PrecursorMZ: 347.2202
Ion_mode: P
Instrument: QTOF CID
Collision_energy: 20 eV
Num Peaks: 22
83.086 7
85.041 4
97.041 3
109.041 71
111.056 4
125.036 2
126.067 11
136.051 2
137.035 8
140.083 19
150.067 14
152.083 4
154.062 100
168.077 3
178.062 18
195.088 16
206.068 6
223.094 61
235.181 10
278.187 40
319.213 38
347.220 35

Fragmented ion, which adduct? [M+H]+
Provide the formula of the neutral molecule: C17H26N6O2
Which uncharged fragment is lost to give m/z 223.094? C9H16
Which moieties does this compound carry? amide
Which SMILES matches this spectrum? Cc1nnc(Cn2nnc(C(=O)NCC3(CC(C)C)CCC3)c2C)o1
